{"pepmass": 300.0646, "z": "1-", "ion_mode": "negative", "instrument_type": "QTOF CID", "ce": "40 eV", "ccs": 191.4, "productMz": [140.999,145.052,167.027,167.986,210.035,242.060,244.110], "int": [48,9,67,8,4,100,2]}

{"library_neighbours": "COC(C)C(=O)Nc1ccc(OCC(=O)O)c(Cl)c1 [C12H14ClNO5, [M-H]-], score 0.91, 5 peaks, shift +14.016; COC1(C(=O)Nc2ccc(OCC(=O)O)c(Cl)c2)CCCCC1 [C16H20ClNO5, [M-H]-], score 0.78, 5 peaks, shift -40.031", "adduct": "[M-H]-", "candidate_formulas": "C13H16ClNO5 (+0.6 ppm), C9H14F3N3O3S (+3.6 ppm), C9H9F2N7O3 (-5.4 ppm), C11H12F5NO3 (-6.2 ppm), C12H13F2N3O2S (+7.4 ppm); 49 CHNOPSFCl formulas within 10 ppm", "formula": "C13H16ClNO5", "smiles": "COC(C)(C)C(=O)Nc1ccc(OCC(=O)O)c(Cl)c1", "name": "2-[2-chloro-4-(2-methoxy-2-methylpropanamido)phenoxy]acetic acid"}
